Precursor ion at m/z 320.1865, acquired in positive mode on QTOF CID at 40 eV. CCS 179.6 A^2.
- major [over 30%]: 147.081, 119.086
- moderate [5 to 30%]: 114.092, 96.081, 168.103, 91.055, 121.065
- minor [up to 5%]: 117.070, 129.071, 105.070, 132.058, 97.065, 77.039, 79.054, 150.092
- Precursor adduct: [M+H]+
- exact_mass_neutral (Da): 319.1784
- Candidate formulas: C18H25NO4 (+2.7 ppm), C13H26ClN5O2 (+5.4 ppm), C18H26ClN3 (-7.2 ppm), C15H29NO4S (-7.9 ppm); 19 CHNOPSFCl formulas within 10 ppm
- Give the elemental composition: C18H25NO4
- Identify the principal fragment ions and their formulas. 168.103 C9H14NO2+, 147.081 C10H11O+, 119.086 C9H11+, 114.092 C6H12NO+, 96.081 C6H10N+
- Diagnostic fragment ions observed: 91.055 = benzyl/tropylium
- Which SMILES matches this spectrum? COC1(CO)CCN(C(=O)C2CCc3cc(C)ccc3O2)CC1
